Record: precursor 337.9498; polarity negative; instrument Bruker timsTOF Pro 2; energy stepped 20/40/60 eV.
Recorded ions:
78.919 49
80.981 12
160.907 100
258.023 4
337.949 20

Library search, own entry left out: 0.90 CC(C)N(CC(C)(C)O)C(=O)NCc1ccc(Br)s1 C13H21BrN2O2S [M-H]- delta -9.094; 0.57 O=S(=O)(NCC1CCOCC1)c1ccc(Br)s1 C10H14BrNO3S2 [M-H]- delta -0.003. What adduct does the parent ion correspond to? [M-H]-. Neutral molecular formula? C13H10BrNO3S. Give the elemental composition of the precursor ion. C13H9BrNO3S-. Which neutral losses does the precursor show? BrH (hydrogen bromide) to 258.023. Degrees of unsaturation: 9. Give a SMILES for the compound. O=C(Nc1ccc2c(c1)OCCO2)c1ccc(Br)s1. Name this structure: 5-bromo-N-(2,3-dihydro-1,4-benzodioxin-6-yl)thiophene-2-carboxamide.
